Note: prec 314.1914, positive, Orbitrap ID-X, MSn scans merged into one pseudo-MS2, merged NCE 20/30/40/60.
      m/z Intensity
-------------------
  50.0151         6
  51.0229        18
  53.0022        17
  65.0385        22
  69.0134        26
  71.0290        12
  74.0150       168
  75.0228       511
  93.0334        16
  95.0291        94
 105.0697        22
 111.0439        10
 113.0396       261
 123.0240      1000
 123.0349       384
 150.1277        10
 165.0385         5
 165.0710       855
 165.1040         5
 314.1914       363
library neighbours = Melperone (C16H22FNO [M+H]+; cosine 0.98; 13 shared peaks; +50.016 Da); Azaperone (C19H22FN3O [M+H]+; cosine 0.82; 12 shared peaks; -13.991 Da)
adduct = [M+H]+
neutral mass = 313.1842
formula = C20H24FNO
fragments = 165.0710 C10H10FO+; 123.0240 C7H4FO+; 95.0291 C6H4F+; 75.0228 C6H3+; 74.0150 C6H2+
groups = ketone, tertiary amine, benzene ring, aryl fluoride
smiles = CCN(CCCC(=O)c1ccc(F)cc1)CCc1ccccc1
